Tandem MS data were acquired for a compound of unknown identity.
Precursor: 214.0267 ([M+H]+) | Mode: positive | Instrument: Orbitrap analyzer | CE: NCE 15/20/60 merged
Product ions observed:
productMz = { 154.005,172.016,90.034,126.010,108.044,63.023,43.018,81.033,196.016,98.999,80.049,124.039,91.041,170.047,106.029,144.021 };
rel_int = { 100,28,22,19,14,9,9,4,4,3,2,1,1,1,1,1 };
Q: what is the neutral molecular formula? C9H8ClNO3. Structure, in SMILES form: CC(=O)Nc1c(Cl)cccc1C(=O)O.
